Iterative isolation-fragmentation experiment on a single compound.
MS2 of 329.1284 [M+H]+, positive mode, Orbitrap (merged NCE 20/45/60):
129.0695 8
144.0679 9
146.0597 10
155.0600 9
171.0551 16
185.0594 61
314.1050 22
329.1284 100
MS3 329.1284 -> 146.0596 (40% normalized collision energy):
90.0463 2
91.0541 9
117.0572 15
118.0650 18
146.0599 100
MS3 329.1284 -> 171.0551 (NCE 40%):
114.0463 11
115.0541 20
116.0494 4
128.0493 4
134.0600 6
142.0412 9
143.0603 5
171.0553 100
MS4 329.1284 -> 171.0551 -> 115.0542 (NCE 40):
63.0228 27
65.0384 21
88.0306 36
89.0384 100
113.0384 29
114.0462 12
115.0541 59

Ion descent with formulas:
C21H17N2O2+ -(C11H10O)-> C10H7N2O+ -(CN2O)-> C9H7+
Formula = C21H16N2O2
Smiles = COc1cc2ccccc2cc1C(=O)Nc1cccc2ncccc12
